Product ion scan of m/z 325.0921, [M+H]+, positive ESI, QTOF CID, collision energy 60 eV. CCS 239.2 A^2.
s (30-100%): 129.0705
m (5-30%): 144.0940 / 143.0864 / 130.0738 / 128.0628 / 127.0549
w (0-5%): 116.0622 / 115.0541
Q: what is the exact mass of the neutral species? 324.0837. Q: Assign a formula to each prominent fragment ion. 144.0940 C11H12+, 143.0864 C11H11+, 129.0705 C10H9+, 128.0628 C10H8+. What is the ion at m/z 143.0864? C11H11+. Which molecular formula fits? C15H21BrN2O. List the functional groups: amide; tertiary amine; benzene ring; aryl bromide. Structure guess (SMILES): CN(C)CC(=O)NC1CCCCc2cc(Br)ccc21.
